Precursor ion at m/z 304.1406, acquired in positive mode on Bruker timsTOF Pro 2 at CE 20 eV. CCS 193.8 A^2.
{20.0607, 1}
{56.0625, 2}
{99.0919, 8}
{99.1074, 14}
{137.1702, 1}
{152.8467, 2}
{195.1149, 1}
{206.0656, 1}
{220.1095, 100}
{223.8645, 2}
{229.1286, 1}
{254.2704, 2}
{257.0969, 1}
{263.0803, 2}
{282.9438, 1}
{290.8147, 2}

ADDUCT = [M+H]+
FORMULA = C14H17N5O3
PRECURSOR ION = C14H18N5O3+
FRAGMENTS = 220.1095 C11H14N3O2+, 99.0919 C5H11N2+
SMILES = Cc1noc(C2CN(C(=O)c3ccc(O)nc3)CCN2C)n1
